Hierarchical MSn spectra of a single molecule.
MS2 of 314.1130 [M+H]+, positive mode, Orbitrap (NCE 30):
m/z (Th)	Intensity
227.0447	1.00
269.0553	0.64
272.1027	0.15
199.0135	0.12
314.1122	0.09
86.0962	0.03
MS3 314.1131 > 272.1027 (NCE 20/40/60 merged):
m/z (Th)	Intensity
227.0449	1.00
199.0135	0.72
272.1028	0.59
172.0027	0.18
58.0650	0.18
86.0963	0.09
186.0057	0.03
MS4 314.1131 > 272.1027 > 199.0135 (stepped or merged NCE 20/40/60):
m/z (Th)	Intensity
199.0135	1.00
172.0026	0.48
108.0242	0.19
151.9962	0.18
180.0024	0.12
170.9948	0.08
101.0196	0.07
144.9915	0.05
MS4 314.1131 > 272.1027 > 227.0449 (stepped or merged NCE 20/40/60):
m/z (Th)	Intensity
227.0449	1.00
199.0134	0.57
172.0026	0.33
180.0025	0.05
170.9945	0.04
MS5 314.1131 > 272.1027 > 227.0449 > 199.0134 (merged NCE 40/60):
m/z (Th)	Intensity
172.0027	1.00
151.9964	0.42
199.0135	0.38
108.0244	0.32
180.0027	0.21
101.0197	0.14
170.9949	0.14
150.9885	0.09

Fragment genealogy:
C16H16N3O4+ -(C2H2O)-> C14H14N3O3+ -(C2H7N)-> C12H7N2O3+ -(C2H4)-> C10H3N2O3+
Q: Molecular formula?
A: C16H15N3O4
Q: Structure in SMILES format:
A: Cc1cc(C)c(C(=O)Nc2ccc3c(c2)NC(=O)CO3)c(=O)[nH]1
